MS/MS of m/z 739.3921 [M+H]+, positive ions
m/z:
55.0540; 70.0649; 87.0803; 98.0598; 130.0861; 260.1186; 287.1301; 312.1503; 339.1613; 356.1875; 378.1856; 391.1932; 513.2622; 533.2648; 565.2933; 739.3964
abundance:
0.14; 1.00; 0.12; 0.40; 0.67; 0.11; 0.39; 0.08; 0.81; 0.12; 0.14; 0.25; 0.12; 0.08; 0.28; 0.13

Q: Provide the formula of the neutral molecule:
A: C40H50N8O6
Q: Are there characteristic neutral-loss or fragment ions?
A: 70.0649 = pyrrolinium (proline/pyrrolidine immonium)
Q: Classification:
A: Organic acids and derivatives > Carboxylic acids and derivatives > Amino acids, peptides, and analogues
Q: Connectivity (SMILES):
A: COC(=O)NC(C(=O)N1CCCC1c1ncc(-c2ccc(-c3ccc(-c4cnc(C5CCCN5C(=O)C(NC(=O)OC)C(C)C)[nH]4)cc3)cc2)[nH]1)C(C)C
Q: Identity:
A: Daclatasvir
Q: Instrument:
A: Orbitrap ID-X
Q: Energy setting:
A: merged NCE 20/45/60
